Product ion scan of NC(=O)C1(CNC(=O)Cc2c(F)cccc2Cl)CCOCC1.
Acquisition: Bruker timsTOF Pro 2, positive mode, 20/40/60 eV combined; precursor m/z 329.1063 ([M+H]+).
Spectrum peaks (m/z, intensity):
[84.081 0.210]; [96.081 0.188]; [97.065 0.844]; [114.091 0.207]; [143.006 1.000]; [188.028 0.153]; [254.075 0.246]; [284.085 0.758]; [312.080 0.988]
